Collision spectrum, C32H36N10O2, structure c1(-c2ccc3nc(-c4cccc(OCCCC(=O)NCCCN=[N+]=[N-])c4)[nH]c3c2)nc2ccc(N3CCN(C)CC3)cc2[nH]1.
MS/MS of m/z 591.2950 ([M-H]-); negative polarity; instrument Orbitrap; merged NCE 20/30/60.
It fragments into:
"591.2939","1.00" (C32H35N10O2-); "563.2870","0.11"; "508.2448","0.53" (C29H30N7O2-); "491.2184","0.22" (C29H27N6O2-); "423.1920","0.71" (C25H23N6O-); "422.1842","0.11"; "394.1890","0.35"; "366.1337","0.05"; "364.1183","0.38"; "352.1183","0.26"; "339.1106","0.22"; "338.1140","0.03"
